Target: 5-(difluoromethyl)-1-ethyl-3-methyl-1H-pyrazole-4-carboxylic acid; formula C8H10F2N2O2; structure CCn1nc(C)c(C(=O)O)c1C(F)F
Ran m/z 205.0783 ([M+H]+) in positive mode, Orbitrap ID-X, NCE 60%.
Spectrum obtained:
dominant, above 30% of base peak:
42.034,68.013,109.040 [C5H5N2O+],137.035 [C6H5N2O2+],82.029
intermediate, 5-30%:
53.038
